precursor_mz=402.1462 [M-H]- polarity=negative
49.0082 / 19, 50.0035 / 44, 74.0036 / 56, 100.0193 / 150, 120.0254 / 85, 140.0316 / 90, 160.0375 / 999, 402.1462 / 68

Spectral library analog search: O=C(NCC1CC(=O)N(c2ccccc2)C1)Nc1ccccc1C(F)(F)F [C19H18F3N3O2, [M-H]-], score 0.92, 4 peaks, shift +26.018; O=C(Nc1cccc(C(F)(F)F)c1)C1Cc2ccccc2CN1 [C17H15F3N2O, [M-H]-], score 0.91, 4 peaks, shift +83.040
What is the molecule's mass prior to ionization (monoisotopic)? 403.1541
Give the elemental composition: C18H24F3N3O2S
Give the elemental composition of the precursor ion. C18H23F3N3O2S-
Assigned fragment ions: 160.0375 C7H5F3N-, 140.0316 C7H4F2N-, 100.0193 C7H2N-
Identify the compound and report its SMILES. C1CSCCC1(CNC(=O)Nc1ccccc1C(F)(F)F)N1CCOCC1
Instrument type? Orbitrap ID-X, MSn scans merged into one pseudo-MS2
Collision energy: NCE 20/30/40/60 merged
